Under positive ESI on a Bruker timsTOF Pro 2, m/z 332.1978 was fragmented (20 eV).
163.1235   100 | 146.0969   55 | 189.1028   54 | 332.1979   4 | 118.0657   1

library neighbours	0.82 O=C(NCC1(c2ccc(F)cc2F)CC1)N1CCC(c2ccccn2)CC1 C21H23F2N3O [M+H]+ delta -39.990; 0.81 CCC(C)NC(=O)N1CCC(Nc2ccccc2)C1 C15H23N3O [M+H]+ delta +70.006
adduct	[M+H]+
formula	C18H25N3O3
fragments	189.1028 C11H13N2O+, 163.1235 C10H15N2+, 146.0969 C10H12N+
rdbe	8
smiles	O=C(NC1CCC(C(=O)O)CC1)NC(c1ccccn1)C1CCC1
